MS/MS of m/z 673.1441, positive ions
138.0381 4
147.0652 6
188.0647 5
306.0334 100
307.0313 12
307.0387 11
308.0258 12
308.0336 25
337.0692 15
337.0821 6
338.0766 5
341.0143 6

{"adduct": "[2M+H]+", "formula": "C16H14ClFN2O3", "precursor_ion": "C32H29Cl2F2N4O6+", "smiles": "CNC(=O)c1cc(NC(=O)Cc2ccc(O)cc2Cl)ccc1F", "instrument": "Bruker timsTOF Pro 2", "collision_energy": "60 eV", "ccs": "241.7"}
